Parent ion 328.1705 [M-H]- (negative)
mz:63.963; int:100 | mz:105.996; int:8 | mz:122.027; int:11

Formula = C15H27N3O3S
Rdbe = 4
Smiles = CC(C)NS(=O)(=O)C1CCN(C(=O)C2CCC(C3CC3)N2)C1
Instrument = Bruker timsTOF Pro 2
Collision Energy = 60 eV
Ccs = 183.2
